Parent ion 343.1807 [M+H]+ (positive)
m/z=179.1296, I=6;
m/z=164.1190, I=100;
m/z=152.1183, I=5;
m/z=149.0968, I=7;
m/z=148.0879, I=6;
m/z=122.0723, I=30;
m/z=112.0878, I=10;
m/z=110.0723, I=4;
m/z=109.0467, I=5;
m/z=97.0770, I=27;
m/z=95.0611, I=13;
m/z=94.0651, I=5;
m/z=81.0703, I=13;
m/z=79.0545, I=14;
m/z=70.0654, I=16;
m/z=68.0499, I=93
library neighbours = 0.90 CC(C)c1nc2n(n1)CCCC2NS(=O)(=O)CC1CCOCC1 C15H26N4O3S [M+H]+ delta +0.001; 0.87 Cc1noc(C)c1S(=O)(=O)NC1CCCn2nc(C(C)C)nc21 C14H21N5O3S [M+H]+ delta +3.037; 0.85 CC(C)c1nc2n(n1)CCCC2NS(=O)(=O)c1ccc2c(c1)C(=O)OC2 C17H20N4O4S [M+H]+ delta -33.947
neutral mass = 342.1726
formula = C15H26N4O3S
groups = sulfonamide
smiles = CC(C)c1nc2n(n1)CCCC2NS(=O)(=O)CC1CCCCO1
name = 1-(oxan-2-yl)-N-[2-(propan-2-yl)-5H,6H,7H,8H-[1,2,4]triazolo[1,5-a]pyridin-8-yl]methanesulfonamide
instrument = Bruker timsTOF Pro 2
collision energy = 60 eV
ccs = 180.5
